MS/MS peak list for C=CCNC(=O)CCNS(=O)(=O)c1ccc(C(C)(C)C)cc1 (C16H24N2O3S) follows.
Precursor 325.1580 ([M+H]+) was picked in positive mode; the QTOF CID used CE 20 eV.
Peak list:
abundant (30-100%):
197.0641 [C10H13O2S+]	226.0904 [C11H16NO2S+]	325.1596 [C16H25N2O3S+]
less abundant (5-30%):
181.0692 [C10H13OS+]	307.1485 [C16H23N2O2S+]
low abundance (0-5%):
82.0657 [C5H8N+]	111.0925 [C6H11N2+]	191.0492
Collision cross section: 184.2
